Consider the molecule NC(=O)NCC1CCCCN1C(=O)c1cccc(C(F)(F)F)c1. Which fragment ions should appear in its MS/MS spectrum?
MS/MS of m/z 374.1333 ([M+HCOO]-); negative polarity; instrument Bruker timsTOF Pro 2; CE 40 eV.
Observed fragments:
{"msms": {"125.0972": 8,"139.0896": 31,"145.0275": 100,"285.1230": 3}}
CCS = 183.0
